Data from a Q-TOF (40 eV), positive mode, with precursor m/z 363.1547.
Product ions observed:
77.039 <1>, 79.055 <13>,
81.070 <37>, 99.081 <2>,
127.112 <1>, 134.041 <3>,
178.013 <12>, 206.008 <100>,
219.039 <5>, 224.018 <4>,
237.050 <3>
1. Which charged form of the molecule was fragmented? [M+H]+
2. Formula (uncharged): C19H23FN2O2S
3. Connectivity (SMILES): CCOC1CC(N(C)C(=O)c2csc(-c3ccccc3F)n2)C1(C)C
